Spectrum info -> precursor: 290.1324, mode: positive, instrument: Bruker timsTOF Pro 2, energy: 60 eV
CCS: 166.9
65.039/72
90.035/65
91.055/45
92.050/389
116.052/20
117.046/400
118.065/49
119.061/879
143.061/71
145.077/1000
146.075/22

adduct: [M+H-H2O]+
candidate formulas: C15H21N3O2S (+0.8 ppm), C10H22ClN7S (+3.6 ppm), C10H16F3N7O (-3.8 ppm), C13H26NO3PS (-4.6 ppm); 31 CHNOPSFCl formulas within 10 ppm
formula: C15H21N3O2S
smiles: Cc1cccc2nc(CS(=O)CC(=O)NC(C)(C)C)cn12
